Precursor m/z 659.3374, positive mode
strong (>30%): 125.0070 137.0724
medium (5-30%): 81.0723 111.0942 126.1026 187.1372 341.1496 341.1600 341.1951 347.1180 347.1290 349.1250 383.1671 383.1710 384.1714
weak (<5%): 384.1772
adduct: [2M+Na]+
formula: C18H23FN2O2
groups: urea; benzene ring; aryl fluoride
smiles: CC1(C)C(NC(=O)NC2CCc3cc(F)ccc32)C2CCOC21
instrument: Bruker timsTOF Pro 2
collision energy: 60 eV
ccs: 252.4
